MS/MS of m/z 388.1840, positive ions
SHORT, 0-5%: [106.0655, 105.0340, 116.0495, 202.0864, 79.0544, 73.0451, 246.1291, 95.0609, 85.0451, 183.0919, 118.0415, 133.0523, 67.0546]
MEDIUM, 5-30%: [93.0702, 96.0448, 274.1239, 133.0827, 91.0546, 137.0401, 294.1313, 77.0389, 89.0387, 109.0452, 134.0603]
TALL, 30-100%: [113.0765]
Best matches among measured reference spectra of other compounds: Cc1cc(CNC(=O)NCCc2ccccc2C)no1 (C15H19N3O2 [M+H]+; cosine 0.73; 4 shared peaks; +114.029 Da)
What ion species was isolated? [M+H]+
Give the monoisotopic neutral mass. 387.1758
Which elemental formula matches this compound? C21H23F2N3O2
Ion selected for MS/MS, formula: C21H24F2N3O2+
Q: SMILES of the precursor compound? CC1(C(=O)NCc2ccc(C(=O)Nc3ccncc3)cc2)CCC(F)(F)CC1
Identified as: 4-{[(4,4-difluoro-1-methylcyclohexyl)formamido]methyl}-N-(pyridin-4-yl)benzamide
Instrument: Bruker timsTOF Pro 2
CE: 60 eV
Collision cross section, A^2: 194.9
